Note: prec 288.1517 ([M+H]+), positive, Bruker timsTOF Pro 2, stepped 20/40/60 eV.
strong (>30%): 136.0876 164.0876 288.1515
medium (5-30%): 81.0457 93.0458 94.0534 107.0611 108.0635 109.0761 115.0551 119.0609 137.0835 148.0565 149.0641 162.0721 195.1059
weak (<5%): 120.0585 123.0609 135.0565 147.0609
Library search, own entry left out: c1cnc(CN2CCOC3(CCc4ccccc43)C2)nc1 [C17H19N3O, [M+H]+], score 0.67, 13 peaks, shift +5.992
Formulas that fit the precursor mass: C8H20ClF2N7 (+2.6 ppm), C16H18FN3O (+3.6 ppm), C11H18F5N3 (+8.1 ppm), C7H22ClN7O3 (-9.9 ppm); 17 CHNOPSFCl formulas within 10 ppm
Which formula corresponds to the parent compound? C16H18FN3O
Precursor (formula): C16H19FN3O+
Major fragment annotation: 164.0876 C10H11FN+, 162.0721 C10H9FN+, 149.0641 C9H8FN+
Predicted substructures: tertiary amine, benzene ring, morpholine, pyrimidine, aryl fluoride
Top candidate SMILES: Cc1cc(C2CN(Cc3ncccn3)CCO2)ccc1F
